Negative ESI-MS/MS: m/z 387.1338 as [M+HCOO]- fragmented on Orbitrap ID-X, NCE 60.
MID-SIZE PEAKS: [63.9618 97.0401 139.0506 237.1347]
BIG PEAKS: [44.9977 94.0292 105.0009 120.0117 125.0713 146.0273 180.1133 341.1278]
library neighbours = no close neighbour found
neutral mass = 342.1362
candidate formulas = C16H29Cl2FS (+1.4 ppm), C14H22N4O4S (-1.7 ppm), C14H25ClF2N2OS (+3.4 ppm), C13H20FN6O2P (-3.9 ppm), C15H23F4O2P (-4.6 ppm); 31 CHNOPSFCl formulas within 5 ppm
formula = C14H22N4O4S
precursor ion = C15H23N4O6S-
fragments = 180.1133 C9H14N3O-; 146.0273 C5H8NO2S-; 120.0117 C3H6NO2S-
smiles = Cn1cc(N2CCC(NS(=O)(=O)C3CC3)CC2)c(=O)n(C)c1=O
